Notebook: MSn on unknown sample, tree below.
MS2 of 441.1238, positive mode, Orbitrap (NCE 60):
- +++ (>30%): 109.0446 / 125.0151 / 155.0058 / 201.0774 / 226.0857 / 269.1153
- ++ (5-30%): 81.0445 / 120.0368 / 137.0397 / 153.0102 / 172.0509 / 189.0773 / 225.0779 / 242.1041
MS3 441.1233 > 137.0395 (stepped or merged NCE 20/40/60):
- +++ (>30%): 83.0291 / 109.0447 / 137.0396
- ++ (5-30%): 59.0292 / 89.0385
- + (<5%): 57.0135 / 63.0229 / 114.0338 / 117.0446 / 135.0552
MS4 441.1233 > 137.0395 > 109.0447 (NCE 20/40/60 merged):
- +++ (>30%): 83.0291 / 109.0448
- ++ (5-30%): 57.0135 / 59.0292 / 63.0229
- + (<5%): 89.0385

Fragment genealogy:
C21H19ClFN6O2+ -(C13H13ClN6O)-> C8H6FO+ -(CO)-> C7H6F+
ADDUCT	[M+H]+
FORMULA	C21H18ClFN6O2
CLASS	Diazines / Pyrimidines and pyrimidine derivatives
SMILES	Cn1nccc1Nc1nccc(-c2ccn(C(CO)c3ccc(Cl)c(F)c3)c(=O)c2)n1
NAME	Ravoxertinib
